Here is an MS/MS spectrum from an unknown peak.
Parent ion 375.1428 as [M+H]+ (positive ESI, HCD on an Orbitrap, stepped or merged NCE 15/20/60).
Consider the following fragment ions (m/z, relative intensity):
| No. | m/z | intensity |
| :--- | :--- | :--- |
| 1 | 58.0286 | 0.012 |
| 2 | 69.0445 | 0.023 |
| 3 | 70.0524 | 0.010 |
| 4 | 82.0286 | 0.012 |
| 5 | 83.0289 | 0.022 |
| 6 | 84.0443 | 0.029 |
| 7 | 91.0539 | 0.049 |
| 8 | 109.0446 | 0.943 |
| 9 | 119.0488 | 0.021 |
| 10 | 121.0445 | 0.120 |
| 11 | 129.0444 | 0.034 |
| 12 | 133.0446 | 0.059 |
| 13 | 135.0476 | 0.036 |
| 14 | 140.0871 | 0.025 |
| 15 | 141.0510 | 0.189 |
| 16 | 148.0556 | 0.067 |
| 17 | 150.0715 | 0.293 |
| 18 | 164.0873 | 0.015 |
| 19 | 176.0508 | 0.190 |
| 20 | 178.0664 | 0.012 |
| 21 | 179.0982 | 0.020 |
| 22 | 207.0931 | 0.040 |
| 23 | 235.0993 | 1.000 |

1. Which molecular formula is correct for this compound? C19H17F3N4O
2. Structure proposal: CC(c1ccc(F)c(F)c1)N(C)C(=O)c1cn(Cc2cccc(F)c2)nn1
